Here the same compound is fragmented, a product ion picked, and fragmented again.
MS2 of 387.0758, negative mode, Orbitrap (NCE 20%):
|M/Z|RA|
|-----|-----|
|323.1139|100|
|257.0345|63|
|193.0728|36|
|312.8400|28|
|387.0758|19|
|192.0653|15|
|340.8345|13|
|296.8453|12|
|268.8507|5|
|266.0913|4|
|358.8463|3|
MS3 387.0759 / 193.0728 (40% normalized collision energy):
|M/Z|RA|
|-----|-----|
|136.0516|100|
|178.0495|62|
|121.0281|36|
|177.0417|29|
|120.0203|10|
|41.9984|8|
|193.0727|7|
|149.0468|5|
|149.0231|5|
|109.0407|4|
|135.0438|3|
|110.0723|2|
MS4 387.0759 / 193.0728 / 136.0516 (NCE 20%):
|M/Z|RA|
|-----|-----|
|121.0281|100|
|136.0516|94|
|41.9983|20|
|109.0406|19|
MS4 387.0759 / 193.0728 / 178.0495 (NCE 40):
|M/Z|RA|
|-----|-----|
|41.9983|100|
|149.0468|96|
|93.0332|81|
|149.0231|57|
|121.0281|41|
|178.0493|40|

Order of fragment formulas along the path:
C17H15N4O5S-, minus C9H6O3S gives C8H9N4O2-, minus C2H3NO gives C6H6N3O-
C17H15N4O5S-, minus C9H6O3S gives C8H9N4O2-, minus CH3 gives C7H6N4O2-
{"adduct": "[M-H]-", "formula": "C17H16N4O5S", "smiles": "Cn1c(=O)c2c(nc(S(C)(=O)=O)n2C)n(CC#Cc2cccc(O)c2)c1=O"}
